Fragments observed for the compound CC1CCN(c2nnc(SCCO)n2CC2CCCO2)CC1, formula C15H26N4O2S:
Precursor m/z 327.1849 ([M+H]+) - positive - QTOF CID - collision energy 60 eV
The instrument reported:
129.024=100 [C3H5N4S+] 153.061=69 199.102=59 [C8H15N4S+] 155.040=54 [C5H7N4S+] 168.085=54 152.053=52 197.086=40 [C8H13N4S+] 125.108=31 98.097=28 [C6H12N+] 67.055=16 [C5H7+] 123.093=14 138.038=11 85.066=10 [C5H9O+] 169.055=8 [C6H9N4S+] 225.118=8 [C10H17N4S+] 96.082=7 [C6H10N+]
Collision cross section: 177.3
